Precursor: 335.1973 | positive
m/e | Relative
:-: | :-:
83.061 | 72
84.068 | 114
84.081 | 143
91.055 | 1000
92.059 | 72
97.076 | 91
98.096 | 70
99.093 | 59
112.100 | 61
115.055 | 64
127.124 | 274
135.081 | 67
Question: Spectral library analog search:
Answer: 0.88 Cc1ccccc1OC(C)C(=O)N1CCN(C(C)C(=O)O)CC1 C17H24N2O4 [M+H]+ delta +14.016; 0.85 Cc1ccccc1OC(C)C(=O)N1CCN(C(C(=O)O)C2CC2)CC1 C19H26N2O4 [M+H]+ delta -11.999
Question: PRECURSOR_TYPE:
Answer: [M+H]+
Question: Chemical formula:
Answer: C18H26N2O4
Question: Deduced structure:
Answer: CCC(C(=O)O)N1CCN(C(=O)C(C)Oc2ccccc2C)CC1
Question: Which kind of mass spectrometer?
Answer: Bruker timsTOF Pro 2
Question: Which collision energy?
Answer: 60 eV
Question: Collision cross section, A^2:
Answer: 177.2
